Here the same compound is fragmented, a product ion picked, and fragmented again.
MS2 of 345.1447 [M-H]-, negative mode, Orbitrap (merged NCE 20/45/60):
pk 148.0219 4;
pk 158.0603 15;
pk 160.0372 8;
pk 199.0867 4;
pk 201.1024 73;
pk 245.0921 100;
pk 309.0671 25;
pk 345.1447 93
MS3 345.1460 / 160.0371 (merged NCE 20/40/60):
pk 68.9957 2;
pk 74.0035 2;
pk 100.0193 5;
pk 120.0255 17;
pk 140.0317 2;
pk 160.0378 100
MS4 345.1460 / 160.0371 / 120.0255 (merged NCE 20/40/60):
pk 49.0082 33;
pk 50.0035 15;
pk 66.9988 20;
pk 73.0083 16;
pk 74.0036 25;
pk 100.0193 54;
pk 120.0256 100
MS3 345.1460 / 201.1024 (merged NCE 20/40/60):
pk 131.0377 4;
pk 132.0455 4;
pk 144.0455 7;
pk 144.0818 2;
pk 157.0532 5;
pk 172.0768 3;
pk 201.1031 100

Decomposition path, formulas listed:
C18H21N2O5-, minus C6H8O4 gives C12H13N2O-
Question: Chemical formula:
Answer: C18H22N2O5
Question: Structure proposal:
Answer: CC(C)(C)OC(=O)N1CCC2(CC1)C(=O)Nc1ccc(C(=O)O)cc12
